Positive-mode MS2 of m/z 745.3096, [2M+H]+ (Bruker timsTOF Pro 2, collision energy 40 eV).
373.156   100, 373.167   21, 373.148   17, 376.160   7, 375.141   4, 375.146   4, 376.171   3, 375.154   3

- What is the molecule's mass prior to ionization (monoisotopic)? 372.1508
- Proposed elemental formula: C20H24N2O3S
